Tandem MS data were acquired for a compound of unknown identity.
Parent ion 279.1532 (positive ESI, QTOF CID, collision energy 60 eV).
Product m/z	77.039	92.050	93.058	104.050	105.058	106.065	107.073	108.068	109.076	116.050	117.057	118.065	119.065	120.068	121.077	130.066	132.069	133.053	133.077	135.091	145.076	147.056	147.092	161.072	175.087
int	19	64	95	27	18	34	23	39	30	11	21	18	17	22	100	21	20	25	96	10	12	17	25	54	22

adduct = [M+H]+
formula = C15H22N2OS
smiles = c1cc(NC(=O)CSC)cc(N2CCCCCC2)c1
